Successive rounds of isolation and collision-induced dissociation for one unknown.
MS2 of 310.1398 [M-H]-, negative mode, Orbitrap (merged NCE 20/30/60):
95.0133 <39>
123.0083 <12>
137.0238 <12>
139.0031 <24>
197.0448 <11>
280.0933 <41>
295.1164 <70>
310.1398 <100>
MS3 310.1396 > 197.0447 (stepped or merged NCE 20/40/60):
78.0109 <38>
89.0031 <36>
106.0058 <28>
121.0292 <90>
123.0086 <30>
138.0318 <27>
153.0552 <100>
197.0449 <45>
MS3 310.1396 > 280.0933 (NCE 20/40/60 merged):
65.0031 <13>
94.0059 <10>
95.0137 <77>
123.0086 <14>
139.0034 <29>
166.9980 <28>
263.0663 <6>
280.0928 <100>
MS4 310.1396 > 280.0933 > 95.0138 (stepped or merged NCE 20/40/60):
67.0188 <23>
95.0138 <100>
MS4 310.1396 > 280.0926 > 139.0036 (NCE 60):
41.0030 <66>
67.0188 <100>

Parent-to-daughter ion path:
C14H20N3O5- -(C5H11N3)-> C9H9O5-
C14H20N3O5- -(C2H6)-> C12H14N3O5-
{"formula": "C14H21N3O5", "class": "Benzenoids > Benzene and substituted derivatives > Benzoic acids and derivatives", "smiles": "COc1cc(C(=O)OCCCCN=C(N)N)cc(OC)c1O", "name": "Leonurine"}
